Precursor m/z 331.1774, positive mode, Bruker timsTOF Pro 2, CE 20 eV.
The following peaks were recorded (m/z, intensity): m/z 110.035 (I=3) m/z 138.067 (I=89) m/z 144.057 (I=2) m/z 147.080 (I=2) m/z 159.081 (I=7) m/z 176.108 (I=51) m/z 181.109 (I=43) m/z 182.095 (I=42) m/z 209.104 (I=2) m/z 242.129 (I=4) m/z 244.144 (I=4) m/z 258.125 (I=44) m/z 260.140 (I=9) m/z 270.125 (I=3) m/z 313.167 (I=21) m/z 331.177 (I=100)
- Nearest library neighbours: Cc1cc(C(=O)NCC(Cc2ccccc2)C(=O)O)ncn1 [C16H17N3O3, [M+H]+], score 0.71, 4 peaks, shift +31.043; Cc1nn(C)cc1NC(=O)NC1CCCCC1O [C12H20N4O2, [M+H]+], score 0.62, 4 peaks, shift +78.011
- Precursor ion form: [M+H]+
- Which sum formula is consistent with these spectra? C17H22N4O3
- Which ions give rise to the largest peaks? 313.167 C17H21N4O2+; 270.125 C15H16N3O2+; 181.109 C8H13N4O+; 176.108 C11H14NO+; 159.081 C11H11O+; 138.067 C6H8N3O+; 110.035 C4H4N3O+
- Enter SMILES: CCn1nc(C)c(C(=O)N2CCOC(c3cccc(OC)c3)C2)n1
